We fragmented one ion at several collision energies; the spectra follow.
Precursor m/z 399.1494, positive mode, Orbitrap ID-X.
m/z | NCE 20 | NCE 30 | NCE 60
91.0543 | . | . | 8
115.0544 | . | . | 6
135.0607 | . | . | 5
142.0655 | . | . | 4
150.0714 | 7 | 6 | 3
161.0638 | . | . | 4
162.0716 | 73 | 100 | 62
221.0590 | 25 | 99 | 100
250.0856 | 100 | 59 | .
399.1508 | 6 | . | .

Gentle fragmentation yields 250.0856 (C11H12F4NO+) as the main ion, while stronger fragmentation makes 221.0590 (C10H9F4O+) the main ion.
adduct	[M+H]+
fragments	250.0856 C11H12F4NO+; 221.0590 C10H9F4O+; 162.0716 C10H9FN+
formula	C20H19F5N2O
smiles	c1(F)ccc2c(CCNCc3cccc(OCC(F)(F)C(F)F)c3)c[nH]c2c1
name	Idalopirdine
